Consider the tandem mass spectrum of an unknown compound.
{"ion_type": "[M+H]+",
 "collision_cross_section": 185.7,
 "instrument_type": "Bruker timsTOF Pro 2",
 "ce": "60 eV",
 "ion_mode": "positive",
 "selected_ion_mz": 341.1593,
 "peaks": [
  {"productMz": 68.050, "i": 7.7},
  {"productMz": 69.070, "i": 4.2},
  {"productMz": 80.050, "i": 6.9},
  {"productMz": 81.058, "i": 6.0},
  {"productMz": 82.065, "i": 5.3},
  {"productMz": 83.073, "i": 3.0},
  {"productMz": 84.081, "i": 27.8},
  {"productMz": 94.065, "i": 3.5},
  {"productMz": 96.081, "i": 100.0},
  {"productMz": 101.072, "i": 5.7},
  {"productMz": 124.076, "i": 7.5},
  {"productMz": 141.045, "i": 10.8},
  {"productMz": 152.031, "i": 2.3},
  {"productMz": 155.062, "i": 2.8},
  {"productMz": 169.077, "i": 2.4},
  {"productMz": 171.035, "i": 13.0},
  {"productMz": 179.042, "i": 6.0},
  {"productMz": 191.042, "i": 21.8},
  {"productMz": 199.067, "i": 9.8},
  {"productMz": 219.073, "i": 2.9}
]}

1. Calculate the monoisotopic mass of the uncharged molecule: 340.1511
2. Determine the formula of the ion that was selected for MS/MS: C16H20F3N4O+
3. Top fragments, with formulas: 171.035 C10H4FN2+; 96.081 C6H10N+; 84.081 C5H10N+
4. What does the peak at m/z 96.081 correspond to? C6H10N+
5. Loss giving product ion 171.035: C6H16F2N2O
6. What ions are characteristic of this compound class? 84.081 = tetrahydropyridinium (piperidine type)
7. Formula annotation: C16H19F3N4O
8. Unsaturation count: 8
9. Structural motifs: amide; tertiary amine; aniline nitrogen; nitrile; benzene ring; piperidine; trifluoromethyl
10. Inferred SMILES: CNC(=O)CN1CCC(Nc2cc(C#N)ccc2C(F)(F)F)CC1
